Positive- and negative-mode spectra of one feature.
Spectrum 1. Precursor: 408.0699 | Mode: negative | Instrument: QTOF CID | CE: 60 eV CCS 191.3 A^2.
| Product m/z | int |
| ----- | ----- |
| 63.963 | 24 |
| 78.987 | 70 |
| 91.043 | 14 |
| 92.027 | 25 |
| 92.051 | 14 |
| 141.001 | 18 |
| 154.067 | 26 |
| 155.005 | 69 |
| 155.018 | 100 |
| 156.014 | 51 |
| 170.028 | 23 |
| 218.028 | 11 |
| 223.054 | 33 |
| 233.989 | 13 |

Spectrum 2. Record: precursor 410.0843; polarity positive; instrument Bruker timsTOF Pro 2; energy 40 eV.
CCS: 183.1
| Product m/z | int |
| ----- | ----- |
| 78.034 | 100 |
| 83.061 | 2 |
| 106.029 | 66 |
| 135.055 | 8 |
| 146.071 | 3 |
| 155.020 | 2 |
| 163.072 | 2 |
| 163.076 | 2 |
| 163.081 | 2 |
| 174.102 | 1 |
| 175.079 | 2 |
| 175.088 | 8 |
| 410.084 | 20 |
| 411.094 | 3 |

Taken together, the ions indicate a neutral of 409.0772 from 408.0699 as [M-H]-, 409.0770 from 410.0843 as [M+H]+.
FORMULA	C17H19N3O5S2
FRAGMENTS	from the [M+H]+ precursor, 175.088 C10H11N2O+, 135.055 C7H7N2O+, 106.029 C6H4NO+, 78.034 C5H4N+
SMILES	CS(=O)(=O)c1cccc(S(=O)(=O)NC2CCN(C(=O)c3ccccn3)C2)c1
